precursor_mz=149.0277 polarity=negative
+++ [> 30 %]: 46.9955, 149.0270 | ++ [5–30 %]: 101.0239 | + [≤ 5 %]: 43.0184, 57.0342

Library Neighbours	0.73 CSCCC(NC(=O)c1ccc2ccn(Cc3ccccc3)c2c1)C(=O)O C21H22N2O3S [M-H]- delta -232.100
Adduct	[M-H]-
Neutral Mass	150.0351
Formula	C5H10O3S
Class	Lipids and lipid-like molecules / Fatty Acyls
Np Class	Fatty acids > Fatty Acids and Conjugates > Hydroxy fatty acids
Smiles	CSCCC(O)C(=O)O
Name	2-Hydroxy-4-(methylthio)butyric acid
Instrument	Orbitrap ID-X, MSn scans merged into one pseudo-MS2
Collision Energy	stepped or merged NCE 20/30/40/60
